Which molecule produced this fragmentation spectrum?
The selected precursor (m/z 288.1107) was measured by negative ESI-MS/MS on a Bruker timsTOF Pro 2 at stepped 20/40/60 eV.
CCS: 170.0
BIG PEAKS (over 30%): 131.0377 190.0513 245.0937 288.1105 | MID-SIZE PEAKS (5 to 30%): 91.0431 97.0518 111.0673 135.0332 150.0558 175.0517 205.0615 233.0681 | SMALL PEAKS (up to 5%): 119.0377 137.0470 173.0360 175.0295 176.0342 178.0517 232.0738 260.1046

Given [M-H]-, one obtains M = 288.1107 + 1.0073 = 289.1180 Da.
Note: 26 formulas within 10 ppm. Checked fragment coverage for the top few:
C13H15N5O3 +1.7 ppm, 100%
C8H16ClN9O +4.6 ppm, 100%
C8H15F4N5O2 +6.2 ppm, 90%
Parsimony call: C13H15N5O3 (+1.7 ppm, RDBE 9) beats C8H16ClN9O, which covers the fragments equally but needs more heteroatom kinds.
So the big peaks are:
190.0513 C10H8NO3-, loss of C3H6N4
150.0558 C8H8NO2-, loss of C5H6N4O
135.0332 C5H3N4O-, loss of C8H11NO2
111.0673 C4H7N4-, loss of C9H7NO3
97.0518 C3H5N4-, loss of C10H9NO3
91.0431 C6H5N-, loss of C7H9N4O3
Substructure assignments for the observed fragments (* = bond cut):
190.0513 *CC(=O)Nc1ccc(C(=O)OC)cc1
150.0558 *Nc1ccc(C(=O)OC)cc1
111.0673 *Cn1nnnc1CC
97.0518 *n1nnnc1CC
Compound: CCc1nnnn1CC(=O)Nc1ccc(C(=O)OC)cc1; Formula: C13H15N5O3
